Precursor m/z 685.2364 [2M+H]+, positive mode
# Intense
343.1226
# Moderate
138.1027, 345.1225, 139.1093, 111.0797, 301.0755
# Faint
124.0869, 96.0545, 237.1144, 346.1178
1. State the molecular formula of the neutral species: C17H18N4O2S
2. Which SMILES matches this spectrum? CCCn1c(C)nnc1CN1c2cccc3cccc(c23)S1(=O)=O
3. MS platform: Bruker timsTOF Pro 2
4. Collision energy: stepped 20/40/60 eV
5. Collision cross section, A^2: 248.8
